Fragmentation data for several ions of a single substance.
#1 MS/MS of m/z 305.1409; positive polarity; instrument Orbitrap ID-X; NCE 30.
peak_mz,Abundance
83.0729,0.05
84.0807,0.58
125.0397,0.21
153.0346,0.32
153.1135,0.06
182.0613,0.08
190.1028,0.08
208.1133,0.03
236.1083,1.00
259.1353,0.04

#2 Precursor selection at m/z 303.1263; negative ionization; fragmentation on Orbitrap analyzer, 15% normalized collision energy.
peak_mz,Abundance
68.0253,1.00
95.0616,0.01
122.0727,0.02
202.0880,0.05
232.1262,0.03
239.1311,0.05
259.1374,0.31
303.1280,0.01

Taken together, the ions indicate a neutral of 304.1336 from 305.1409 as [M+H]+; 304.1336 from 303.1263 as [M-H]-.
1. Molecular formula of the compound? C15H17FN4O2
2. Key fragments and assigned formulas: from the [M-H]- precursor, 259.1374 C14H16FN4-; 202.0880 C12H12NO2-; 68.0253 C2H2N3-
3. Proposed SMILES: O=C(O)C(c1ccccc1F)N1CCCC(n2cncn2)C1
